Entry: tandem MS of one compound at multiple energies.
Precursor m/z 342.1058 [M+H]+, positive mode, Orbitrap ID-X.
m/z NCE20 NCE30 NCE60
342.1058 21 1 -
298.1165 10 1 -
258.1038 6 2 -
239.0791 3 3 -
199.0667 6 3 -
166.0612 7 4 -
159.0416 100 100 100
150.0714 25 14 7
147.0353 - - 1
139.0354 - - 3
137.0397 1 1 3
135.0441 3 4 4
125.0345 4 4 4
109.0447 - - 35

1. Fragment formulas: 298.1165 C14H15F3N3O+, 159.0416 C8H6F3+, 150.0714 C9H9FN+, 109.0447 C7H6F+
2. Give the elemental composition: C15H14F3N3O3
3. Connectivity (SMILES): CN(Cc1ccccc1C(F)(F)F)C(=O)Cn1cc(C(=O)O)cn1
